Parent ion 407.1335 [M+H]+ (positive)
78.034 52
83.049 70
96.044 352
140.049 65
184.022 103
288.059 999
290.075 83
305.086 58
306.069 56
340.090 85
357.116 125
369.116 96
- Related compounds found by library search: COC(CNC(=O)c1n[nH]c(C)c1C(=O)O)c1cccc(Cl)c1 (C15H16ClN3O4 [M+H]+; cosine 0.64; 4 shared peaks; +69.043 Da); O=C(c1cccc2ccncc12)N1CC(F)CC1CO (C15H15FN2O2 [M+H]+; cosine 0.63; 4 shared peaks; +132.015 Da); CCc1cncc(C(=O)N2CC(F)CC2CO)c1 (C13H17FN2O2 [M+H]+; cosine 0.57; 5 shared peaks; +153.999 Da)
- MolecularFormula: C22H19FN4OS
- Elucidated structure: N1(c2nc(-c3ccccn3)nc3scc(-c4ccccc4)c23)CCC(F)(CO)C1
- Which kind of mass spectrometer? Orbitrap ID-X
- CE: NCE 60
